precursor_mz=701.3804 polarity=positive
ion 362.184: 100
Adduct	[2M+Na]+
Formula	C20H25N3O2
Fragments	362.184 C20H25N3NaO2+
Instrument	Bruker timsTOF Pro 2
Collision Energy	40 eV
Ccs	265.2
